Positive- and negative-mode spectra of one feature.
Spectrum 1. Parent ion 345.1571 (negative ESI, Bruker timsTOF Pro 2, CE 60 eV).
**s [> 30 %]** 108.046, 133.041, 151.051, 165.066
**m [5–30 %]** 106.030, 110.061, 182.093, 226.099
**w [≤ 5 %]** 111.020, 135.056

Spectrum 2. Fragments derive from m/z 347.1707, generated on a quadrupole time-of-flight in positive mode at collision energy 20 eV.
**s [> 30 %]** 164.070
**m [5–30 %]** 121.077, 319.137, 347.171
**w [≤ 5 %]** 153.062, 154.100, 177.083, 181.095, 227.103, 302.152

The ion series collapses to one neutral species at 346.1644 from 345.1571 as [M-H]-; 346.1634 from 347.1707 as [M+H]+.
Q: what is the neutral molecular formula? C17H22N4O4. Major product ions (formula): from the [M+H]+ precursor, 302.152 C16H20N3O3+; 164.070 C9H10NO2+; 154.100 C7H12N3O+; 121.077 C7H9N2+. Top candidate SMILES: CCOc1nc(C)ccc1C(=O)NCC1CCCC12NC(=O)NC2=O.
